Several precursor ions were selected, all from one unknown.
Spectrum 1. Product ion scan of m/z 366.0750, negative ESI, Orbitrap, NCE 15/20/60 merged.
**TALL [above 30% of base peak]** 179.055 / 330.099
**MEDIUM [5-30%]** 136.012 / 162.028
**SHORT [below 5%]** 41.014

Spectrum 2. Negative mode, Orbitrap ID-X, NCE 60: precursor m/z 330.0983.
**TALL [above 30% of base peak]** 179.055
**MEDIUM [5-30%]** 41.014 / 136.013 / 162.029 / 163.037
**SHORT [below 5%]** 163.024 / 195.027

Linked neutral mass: 331.1056 from 366.0750 as [M+Cl]-; 331.1056 from 330.0983 as [M-H]-
Formula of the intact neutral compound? C13H13F4N5O
Interpreted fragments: from the [M+Cl]- precursor, 330.099 C13H12F4N5O-; 179.055 C5H6F3N4-; 162.028 C5H3F3N3-
Structure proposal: Cc1cccc(NC(=O)NC(C)c2nc(C(F)(F)F)n[nH]2)c1F
